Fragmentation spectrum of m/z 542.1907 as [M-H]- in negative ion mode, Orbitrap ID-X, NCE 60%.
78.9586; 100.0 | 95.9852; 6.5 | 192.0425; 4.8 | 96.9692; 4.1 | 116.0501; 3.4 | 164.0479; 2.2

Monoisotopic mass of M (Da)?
543.1982
Best-fit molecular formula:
C23H34N3O10P
Diagnostic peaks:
96.9692 = dihydrogen phosphate; 78.9586 = metaphosphate
Functional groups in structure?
carboxylic acid; amide; alcohol; benzene ring; indole
SMILES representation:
CC(C)CC(NP(=O)(O)OC1OC(C)C(O)C(O)C1O)C(=O)NC(Cc1c[nH]c2ccccc12)C(=O)O
State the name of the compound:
phosphoramidon
Reported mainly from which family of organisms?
Streptomycetaceae
